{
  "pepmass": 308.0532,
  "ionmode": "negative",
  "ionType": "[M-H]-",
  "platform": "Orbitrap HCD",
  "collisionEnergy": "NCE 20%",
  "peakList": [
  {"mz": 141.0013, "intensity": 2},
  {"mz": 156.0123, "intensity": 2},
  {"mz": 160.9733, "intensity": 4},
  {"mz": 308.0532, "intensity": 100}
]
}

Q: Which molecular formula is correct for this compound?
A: C13H15N3O2S2
Q: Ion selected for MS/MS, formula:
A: C13H14N3O2S2-
Q: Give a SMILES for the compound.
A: O=S(=O)(NC1CCN(c2nccs2)C1)c1ccccc1
